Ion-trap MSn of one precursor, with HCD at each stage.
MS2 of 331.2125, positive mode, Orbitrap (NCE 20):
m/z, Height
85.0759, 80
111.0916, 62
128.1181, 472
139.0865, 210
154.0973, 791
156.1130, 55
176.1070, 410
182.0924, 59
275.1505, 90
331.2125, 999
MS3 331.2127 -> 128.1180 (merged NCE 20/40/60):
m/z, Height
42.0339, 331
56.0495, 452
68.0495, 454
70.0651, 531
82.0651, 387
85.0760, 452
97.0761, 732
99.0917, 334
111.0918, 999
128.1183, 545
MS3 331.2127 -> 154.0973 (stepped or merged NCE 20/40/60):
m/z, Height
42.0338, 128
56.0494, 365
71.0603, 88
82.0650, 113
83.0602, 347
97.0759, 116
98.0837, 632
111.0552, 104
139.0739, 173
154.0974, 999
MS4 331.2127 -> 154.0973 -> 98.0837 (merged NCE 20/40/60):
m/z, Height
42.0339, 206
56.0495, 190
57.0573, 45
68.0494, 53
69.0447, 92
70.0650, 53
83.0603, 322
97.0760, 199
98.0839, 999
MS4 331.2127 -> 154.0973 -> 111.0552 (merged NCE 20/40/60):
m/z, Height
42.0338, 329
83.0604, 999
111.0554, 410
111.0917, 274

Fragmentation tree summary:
C18H27N4O2+ -(C12H13NO2)-> C6H14N3+
C18H27N4O2+ -(C11H15NO)-> C7H12N3O+ -(C2H2NO)-> C5H10N2+
C18H27N4O2+ -(C11H15NO)-> C7H12N3O+ -(C2H5N)-> C5H7N2O+
Q: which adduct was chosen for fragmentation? [M+H]+
Give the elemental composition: C18H26N4O2
Enter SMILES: CC(C)(C)c1ccc(NC(=O)N2CC(N3CCNC(=O)C3)C2)cc1
